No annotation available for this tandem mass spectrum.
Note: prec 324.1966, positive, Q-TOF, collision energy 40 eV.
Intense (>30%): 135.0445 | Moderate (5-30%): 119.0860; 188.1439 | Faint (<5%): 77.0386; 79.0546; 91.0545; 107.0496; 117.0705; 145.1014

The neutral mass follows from [M+H]+ as 324.1966 - 1.0073 = 323.1893 Da.
Tolerance 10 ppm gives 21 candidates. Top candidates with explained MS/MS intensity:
C14H25N7S +0.3 ppm, 97%
C18H26FNO3 -1.1 ppm, 100%
C21H25NO2 +2.5 ppm, 100%
C16H26ClN5 +5.1 ppm, 100%
C18H29NO2S -8.0 ppm, 100%
NOTE: C21H25NO2 and C16H26ClN5 tie on coverage -> reporting C21H25NO2 (+2.5 ppm, RDBE 10)
Formulas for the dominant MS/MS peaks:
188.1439 C13H18N+, loss of C8H8O2
135.0445 C8H7O2+, loss of C13H19N
119.0860 C9H11+, loss of C12H15NO2
117.0705 C9H9+, loss of C12H17NO2
107.0496 C7H7O+, loss of C14H19NO
91.0545 C7H7+, loss of C14H19NO2; benzyl/tropylium
All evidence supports C21H25NO2 with the connectivity CCc1ccc(C2CCCN(Cc3cccc(C(=O)O)c3)C2)cc1.
